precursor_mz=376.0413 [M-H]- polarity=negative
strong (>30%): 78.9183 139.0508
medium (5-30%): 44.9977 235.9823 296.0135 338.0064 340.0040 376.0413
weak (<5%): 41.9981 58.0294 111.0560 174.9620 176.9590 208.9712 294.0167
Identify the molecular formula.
C15H16BrN5O2
Annotated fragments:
235.9823 C9H7BrN3-; 139.0508 C6H7N2O2-; 111.0560 C5H7N2O-; 78.9183 Br-; 58.0294 C2H4NO-
Suggested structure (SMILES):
CN1CCC(NC(=O)Nc2cnn(-c3ccccc3Br)c2)C1=O
MS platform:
Orbitrap ID-X
Collision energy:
NCE 20/30/60 merged
